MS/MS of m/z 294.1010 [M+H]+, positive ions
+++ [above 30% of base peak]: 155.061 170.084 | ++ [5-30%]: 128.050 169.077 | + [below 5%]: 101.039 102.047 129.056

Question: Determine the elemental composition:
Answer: C14H16ClN3O2
Question: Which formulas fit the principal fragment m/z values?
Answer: 170.084 C11H10N2+; 169.077 C11H9N2+; 155.061 C10H7N2+; 129.056 C9H7N+; 128.050 C9H6N+
Question: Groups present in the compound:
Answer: amide; methoxy; benzene ring; imidazole; aryl chloride
Question: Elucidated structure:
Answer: COCC(=O)NC(c1ccc(Cl)cc1)c1nccn1C
Question: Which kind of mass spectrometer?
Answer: Bruker timsTOF Pro 2
Question: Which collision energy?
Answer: 60 eV
Question: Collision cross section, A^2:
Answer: 167.3
